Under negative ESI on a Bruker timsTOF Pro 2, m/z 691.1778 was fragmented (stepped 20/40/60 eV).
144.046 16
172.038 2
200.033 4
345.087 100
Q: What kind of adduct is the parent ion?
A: [2M-H]-
Q: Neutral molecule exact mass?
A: 346.0929
Q: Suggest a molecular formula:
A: C18H13F3N2O2
Q: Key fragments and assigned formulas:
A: 200.033 C9H5F3NO-, 144.046 C9H6NO-
Q: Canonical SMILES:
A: O=C(NCc1cccc(C(F)(F)F)c1)c1cc(=O)[nH]c2ccccc12
